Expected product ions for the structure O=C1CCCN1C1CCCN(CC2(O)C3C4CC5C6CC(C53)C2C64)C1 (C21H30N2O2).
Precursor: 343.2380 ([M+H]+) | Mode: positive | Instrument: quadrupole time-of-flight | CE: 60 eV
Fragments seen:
240.1757/999 <C17H22N+>, 325.2283/144 <C21H29N2O+>, 91.0550/114 <C7H7+>, 117.0707/100 <C9H9+>, 79.0546/95 <C6H7+>, 129.0712/86 <C10H9+>, 114.0924/82 <C6H12NO+>, 157.1008/81 <C12H13+>, 98.0608/72 <C5H8NO+>, 131.0868/66 <C10H11+>, 174.1289/64 <C12H16N+>, 84.0813/61 <C5H10N+>
Ion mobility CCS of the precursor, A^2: 184.3
